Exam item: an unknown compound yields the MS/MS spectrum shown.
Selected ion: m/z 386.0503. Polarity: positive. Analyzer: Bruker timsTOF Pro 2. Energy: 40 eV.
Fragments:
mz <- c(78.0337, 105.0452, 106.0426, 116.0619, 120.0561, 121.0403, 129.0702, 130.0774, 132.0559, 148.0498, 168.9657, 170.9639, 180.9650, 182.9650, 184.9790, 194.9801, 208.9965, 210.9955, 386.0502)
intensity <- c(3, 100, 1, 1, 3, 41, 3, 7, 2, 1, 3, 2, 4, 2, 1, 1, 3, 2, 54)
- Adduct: [M+H]+
- How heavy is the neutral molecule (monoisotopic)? 385.0426
- Interpreted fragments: 208.9965 C10H10Br+, 180.9650 C8H6Br+, 130.0774 C10H10+, 121.0403 C6H5N2O+, 105.0452 C6H5N2+
- What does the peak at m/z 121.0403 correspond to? C6H5N2O+
- Determine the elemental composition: C18H16BrN3O2
- What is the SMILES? Brc1ccc(C2(c3nc(-c4cccnc4)no3)CCOCC2)cc1
